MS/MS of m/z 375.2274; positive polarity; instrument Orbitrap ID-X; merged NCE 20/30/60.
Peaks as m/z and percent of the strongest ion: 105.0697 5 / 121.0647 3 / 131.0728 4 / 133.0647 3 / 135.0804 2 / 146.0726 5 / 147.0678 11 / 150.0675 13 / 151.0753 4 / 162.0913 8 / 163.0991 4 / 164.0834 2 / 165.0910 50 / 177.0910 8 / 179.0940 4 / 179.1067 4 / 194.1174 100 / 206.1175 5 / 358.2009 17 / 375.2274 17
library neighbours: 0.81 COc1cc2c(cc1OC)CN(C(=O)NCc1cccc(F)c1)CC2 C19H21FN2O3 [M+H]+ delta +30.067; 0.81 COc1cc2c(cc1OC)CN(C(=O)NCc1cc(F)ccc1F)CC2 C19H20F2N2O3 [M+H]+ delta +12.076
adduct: [M+H]+
formula: C21H30N2O4
neutral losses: H3N (ammonia) to 358.2009
smiles: COc1cc(CCN)c(Cc2cc(OC)c(OC)cc2CCN)cc1OC
